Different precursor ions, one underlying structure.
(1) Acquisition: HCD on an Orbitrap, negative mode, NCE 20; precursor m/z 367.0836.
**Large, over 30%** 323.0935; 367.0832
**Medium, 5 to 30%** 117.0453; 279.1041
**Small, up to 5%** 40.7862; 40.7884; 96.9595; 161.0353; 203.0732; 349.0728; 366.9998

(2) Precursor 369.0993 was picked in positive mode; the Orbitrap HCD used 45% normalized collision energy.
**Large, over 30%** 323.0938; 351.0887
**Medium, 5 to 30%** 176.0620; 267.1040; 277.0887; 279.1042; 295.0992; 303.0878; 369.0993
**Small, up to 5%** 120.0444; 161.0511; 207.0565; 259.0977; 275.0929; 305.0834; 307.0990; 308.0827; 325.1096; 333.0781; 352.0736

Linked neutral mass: 368.0909 from 367.0836 as [M-H]-; 368.0920 from 369.0993 as [M+H]+
Proposed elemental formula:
C18H13FN4O4
Assigned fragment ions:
from the [M-H]- precursor, 323.0935 C17H12FN4O2-; 279.1041 C16H12FN4-; 203.0732 C10H8FN4-
Output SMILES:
O=C(O)c1ccc(Nc2nc(Nc3cccc(C(=O)O)c3)ncc2F)cc1
